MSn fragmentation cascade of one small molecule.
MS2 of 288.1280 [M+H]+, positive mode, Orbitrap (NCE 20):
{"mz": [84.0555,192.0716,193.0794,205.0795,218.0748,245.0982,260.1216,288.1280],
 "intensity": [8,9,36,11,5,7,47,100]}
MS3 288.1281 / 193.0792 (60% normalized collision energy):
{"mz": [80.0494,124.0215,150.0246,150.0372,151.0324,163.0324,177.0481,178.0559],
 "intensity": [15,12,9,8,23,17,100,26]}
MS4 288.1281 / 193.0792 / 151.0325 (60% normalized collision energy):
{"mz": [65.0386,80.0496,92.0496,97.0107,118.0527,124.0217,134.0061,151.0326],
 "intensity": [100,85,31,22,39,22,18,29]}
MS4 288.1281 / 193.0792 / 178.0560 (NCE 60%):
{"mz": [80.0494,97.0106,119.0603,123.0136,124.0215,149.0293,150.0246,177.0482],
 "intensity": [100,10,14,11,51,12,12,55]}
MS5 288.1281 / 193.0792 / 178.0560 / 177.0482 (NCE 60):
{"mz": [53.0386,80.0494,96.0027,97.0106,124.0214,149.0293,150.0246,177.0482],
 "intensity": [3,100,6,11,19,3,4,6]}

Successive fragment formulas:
C14H18N5S+, minus C4H5N3 gives C10H13N2S+, minus C3H6 gives C7H7N2S+
C14H18N5S+, minus C4H5N3 gives C10H13N2S+, minus CH3 gives C9H10N2S+, minus H gives C9H9N2S+
FORMULA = C14H17N5S
SMILES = CC(C)c1nc2ccc(NCc3cnnn3C)cc2s1
